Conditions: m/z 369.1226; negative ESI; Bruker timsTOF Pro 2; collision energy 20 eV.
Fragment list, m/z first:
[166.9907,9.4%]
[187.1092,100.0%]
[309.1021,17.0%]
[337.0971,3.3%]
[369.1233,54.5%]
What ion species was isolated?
[M-H]-
Give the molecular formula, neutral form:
C17H23ClN2O5
Tentative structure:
COc1ccc(Cl)cc1CC(=O)N1CCOC(CN(C)CC(=O)O)C1
